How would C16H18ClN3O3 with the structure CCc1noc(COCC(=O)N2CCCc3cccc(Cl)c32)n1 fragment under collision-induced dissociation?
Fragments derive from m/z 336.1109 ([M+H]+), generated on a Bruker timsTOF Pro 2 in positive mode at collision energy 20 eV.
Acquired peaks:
Abundant: [141.066 [C6H9N2O2+] 169.061 [C7H9N2O3+]]
Less abundant: [83.061 [C4H7N2+] 180.058 [C10H11ClN+] 336.111 [C16H19ClN3O3+]]
Low abundance: [111.056 [C5H7N2O+] 168.058 [C9H11ClN+] 238.064 [C12H13ClNO2+]]
Ion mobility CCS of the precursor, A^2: 176.2
